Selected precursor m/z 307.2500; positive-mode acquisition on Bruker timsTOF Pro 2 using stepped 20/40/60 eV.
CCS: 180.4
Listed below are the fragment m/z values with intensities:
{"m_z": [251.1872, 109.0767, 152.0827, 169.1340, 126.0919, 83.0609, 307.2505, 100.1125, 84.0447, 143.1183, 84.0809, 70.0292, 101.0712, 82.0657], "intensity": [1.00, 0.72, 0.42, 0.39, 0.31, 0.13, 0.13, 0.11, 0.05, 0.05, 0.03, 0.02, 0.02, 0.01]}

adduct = [M+H]+
formula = C17H30N4O
smiles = Cc1nn(C(C)(C)C)cc1C(C)NC(=O)N(C(C)C)C1CC1
name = 1-[1-(1-tert-butyl-3-methyl-1H-pyrazol-4-yl)ethyl]-3-cyclopropyl-3-(propan-2-yl)urea
